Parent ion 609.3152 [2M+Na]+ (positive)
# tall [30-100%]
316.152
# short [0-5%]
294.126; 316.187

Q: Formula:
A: C16H23NO4
Q: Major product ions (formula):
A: 316.152 C16H23NNaO4+
Q: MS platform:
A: Bruker timsTOF Pro 2
Q: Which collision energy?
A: 60 eV
Q: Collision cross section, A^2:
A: 237.9
